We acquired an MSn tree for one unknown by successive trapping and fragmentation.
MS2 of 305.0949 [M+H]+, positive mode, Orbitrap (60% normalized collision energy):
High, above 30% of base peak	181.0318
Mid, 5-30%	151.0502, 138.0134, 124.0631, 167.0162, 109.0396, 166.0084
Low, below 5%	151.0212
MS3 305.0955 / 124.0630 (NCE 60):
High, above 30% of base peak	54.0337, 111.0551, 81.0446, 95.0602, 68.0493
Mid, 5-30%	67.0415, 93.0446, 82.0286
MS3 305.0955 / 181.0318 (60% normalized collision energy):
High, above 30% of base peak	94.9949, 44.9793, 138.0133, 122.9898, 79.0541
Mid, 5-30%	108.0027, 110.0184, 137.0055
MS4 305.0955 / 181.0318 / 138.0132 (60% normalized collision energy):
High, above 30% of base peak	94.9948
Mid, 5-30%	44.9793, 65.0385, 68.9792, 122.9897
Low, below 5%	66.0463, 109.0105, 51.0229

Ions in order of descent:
C15H17N2O3S+, minus C9H9O2S gives C6H8N2O+
C15H17N2O3S+, minus C6H8N2O gives C9H9O2S+, minus C2H3O gives C7H6OS+
Formula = C15H16N2O3S
Smiles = COc1ccc(NC(=O)c2ccc(SC)cc2OC)cn1
